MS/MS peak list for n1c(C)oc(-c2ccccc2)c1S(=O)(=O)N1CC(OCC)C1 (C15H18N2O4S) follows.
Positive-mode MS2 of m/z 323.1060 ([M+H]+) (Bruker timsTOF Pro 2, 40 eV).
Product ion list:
strong (>30%): 105.034
medium (5-30%): 77.040 89.039 103.055 116.050 117.034 130.066 158.061
